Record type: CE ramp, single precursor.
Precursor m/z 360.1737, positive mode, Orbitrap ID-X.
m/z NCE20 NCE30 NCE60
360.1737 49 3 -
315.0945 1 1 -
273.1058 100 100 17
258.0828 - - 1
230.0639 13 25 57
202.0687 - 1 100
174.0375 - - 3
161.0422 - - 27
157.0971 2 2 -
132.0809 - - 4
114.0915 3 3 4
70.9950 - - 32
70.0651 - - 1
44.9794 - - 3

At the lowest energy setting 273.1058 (C15H17N2OS+) is the base peak; at the highest, 202.0687 (C12H12NS+) is.
Ionization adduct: [M+H]+. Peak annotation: 273.1058 C15H17N2OS+; 230.0639 C13H12NOS+; 202.0687 C12H12NS+. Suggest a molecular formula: C19H25N3O2S. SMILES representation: CCc1ccc(-c2nc(C)c(C(=O)NCCN3CCOCC3)s2)cc1.
